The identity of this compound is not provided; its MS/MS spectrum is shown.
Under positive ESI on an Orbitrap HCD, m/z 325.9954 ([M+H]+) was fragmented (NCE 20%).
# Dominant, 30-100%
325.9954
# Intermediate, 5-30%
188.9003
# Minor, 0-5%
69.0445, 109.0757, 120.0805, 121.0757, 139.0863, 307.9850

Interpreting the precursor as [M+H]+ gives M = 325.9954 - 1.0073, i.e. 324.9881 Da.
The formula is C12H12BrN3OS (-1.0 ppm, RDBE 8).
Fragments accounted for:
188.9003 C5H2BrOS+, loss of C7H11N3
121.0757 C7H9N2+, loss of C5H4BrNOS
109.0757 C6H9N2+, loss of C6H4BrNOS
What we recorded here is 1-{[1-(4-bromothiophene-2-carbonyl)azetidin-3-yl]methyl}-1H-imidazole, with formula C12H12BrN3OS and SMILES O=C(c1cc(Br)cs1)N1CC(Cn2ccnc2)C1.
